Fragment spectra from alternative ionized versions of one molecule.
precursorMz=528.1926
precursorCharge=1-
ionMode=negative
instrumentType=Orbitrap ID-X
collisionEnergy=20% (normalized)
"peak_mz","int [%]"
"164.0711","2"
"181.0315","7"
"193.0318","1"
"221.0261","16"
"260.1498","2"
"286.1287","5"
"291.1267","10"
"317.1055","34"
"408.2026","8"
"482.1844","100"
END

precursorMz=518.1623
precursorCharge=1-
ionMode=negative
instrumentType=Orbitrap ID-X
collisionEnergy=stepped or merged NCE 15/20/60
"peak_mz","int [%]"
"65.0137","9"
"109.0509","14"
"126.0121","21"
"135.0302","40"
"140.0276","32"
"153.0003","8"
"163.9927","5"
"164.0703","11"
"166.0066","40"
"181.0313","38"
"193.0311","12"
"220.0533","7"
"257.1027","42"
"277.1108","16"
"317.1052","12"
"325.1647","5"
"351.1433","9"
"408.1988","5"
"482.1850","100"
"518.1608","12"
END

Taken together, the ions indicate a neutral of 483.1944 from 528.1926 as [M+HCOO]-; 483.1929 from 518.1623 as [M+Cl]-.
formula: C24H29N5O4S
fragments: from the [M+HCOO]- precursor, 482.1844 C24H28N5O4S-, 181.0315 C7H7N3OS-
smiles: CCOC(=O)c1ccc(NC(=O)CSc2cc(N3CCC(C(=O)NC4CC4)CC3)ncn2)cc1
name: ETHYL 4-[2-({6-[4-(CYCLOPROPYLCARBAMOYL)PIPERIDIN-1-YL]PYRIMIDIN-4-YL}SULFANYL)ACETAMIDO]BENZOATE
